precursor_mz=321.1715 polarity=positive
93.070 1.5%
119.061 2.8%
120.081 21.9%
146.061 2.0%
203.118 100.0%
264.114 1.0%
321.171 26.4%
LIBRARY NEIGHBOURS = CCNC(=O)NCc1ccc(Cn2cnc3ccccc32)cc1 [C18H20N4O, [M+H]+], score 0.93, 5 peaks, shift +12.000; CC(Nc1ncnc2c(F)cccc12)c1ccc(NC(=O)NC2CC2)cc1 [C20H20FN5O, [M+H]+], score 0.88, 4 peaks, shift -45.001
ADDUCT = [M+H]+
CANDIDATE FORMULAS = C16H29FOS2 (-0.5 ppm), C19H20N4O (+1.6 ppm), C19H28S2 (+3.1 ppm), C11H24N6O3S (+3.6 ppm), C12H25N4O4P (+9.0 ppm); 31 CHNOPSFCl formulas within 10 ppm
FORMULA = C19H20N4O
FRAGMENTS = 203.118 C12H15N2O+; 120.081 C8H10N+
SMILES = C=CCNC(=O)NCc1ccc(Cn2cnc3ccccc32)cc1
INSTRUMENT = Bruker timsTOF Pro 2
COLLISION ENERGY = 20 eV
CCS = 178.2
